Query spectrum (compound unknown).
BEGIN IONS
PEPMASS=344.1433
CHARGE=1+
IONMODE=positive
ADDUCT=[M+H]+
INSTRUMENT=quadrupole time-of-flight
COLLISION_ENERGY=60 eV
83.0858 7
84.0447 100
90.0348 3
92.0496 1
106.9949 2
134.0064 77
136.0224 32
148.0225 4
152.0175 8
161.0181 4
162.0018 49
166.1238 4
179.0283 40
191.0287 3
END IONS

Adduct [M+H]+ -> M = 344.1433 - 1.0073 = 343.1360 Da
For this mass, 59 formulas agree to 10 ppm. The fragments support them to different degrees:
C12H20F3N3O5 +1.5 ppm, 87%
C15H22FN3O3S -1.7 ppm, 98%
C18H21N3O2S +1.7 ppm, 98%
C16H26NO3PS -3.1 ppm, 84%
C11H18FN9OS +6.2 ppm, 99%
Rather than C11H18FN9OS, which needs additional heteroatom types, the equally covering C18H21N3O2S is selected (+1.7 ppm, RDBE 10).
Product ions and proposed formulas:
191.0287 C9H7N2OS+, loss of C9H15NO
179.0283 C8H7N2OS+, loss of C10H15NO
166.1238 C10H16NO+, loss of C8H6N2OS
162.0018 C8H4NOS+, loss of C10H18N2O
161.0181 C8H5N2S+, loss of C10H17NO2
136.0224 C7H6NS+, loss of C11H16N2O2
134.0064 C7H4NS+, loss of C11H18N2O2
84.0447 C4H6NO+, loss of C14H16N2OS
83.0858 C6H11+, loss of C12H11N3O2S
Fragment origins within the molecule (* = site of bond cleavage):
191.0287 *C(*)NC(=O)c1cnc2ccsc2c1
179.0283 *NC(=O)c1cnc2ccsc2c1
166.1238 *C1CC(=O)N(C2CCCCC2)C1
162.0018 *C(=O)c1cnc2ccsc2c1
Conclusion: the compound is N(C(=O)c1cnc2ccsc2c1)C1CC(=O)N(C2CCCCC2)C1, formula C18H21N3O2S.
